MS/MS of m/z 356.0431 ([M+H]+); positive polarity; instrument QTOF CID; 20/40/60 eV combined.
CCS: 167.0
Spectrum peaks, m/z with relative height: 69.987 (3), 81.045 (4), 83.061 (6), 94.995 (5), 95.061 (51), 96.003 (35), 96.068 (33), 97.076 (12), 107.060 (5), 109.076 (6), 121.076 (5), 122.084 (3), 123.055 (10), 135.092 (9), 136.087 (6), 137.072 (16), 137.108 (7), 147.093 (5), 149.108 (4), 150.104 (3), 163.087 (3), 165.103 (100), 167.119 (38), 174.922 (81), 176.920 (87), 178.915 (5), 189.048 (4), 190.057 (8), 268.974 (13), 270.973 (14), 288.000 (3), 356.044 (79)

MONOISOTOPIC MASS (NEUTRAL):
355.0354
Q: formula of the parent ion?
C14H19BrN3OS+
Q: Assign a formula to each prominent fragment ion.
174.922 C5H4BrS+, 167.119 C9H15N2O+, 165.103 C9H13N2O+, 96.003 C5H4S+, 95.061 C5H7N2+
Which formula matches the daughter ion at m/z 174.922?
C5H4BrS+
Assign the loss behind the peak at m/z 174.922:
C9H15N3O
State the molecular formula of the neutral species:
C14H18BrN3OS
IHD?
7
Moieties:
secondary amine; thiophene; imidazole; aryl bromide
Give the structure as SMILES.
Cn1ccnc1C1OCCCC1NCc1csc(Br)c1
